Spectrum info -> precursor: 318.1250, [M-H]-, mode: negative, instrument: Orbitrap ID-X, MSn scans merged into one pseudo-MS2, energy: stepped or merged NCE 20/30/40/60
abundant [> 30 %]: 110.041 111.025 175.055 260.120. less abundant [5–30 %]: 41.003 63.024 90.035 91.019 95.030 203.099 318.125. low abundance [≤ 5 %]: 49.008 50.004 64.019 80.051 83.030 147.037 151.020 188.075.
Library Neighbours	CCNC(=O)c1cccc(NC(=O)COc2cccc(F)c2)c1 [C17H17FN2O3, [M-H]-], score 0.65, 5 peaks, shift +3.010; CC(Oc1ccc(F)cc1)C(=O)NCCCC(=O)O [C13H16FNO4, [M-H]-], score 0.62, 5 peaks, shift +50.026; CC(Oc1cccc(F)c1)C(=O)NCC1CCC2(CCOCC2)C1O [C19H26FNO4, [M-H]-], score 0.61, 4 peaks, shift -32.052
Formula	C16H18FN3O3
Precursor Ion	C16H17FN3O3-
Smiles	O=C(COc1ccc(F)cc1)Nc1cnn(C2CCOCC2)c1
